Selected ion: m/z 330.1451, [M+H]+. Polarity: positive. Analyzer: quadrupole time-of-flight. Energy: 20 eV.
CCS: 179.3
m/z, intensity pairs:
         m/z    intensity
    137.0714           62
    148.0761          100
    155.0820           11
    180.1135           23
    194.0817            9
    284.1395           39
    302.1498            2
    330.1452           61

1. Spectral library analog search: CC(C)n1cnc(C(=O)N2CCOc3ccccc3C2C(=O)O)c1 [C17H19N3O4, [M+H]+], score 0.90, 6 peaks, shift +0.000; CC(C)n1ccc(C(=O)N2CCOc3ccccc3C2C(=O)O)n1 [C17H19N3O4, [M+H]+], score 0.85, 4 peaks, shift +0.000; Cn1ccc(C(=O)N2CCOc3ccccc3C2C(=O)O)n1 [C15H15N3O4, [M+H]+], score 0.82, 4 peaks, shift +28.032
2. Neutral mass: 329.1376
3. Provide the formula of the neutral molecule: C17H19N3O4
4. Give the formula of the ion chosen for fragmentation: C17H20N3O4+
5. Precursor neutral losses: CH2O2 (formic acid (or H2O + CO)) to 284.1395
6. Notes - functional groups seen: carboxylic acid, amide, benzene ring, imidazole
7. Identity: 4-[2-(propan-2-yl)-1H-imidazole-4-carbonyl]-2,3,4,5-tetrahydro-1,4-benzoxazepine-5-carboxylic acid
8. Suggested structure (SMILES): CC(C)c1nc(C(=O)N2CCOc3ccccc3C2C(=O)O)c[nH]1
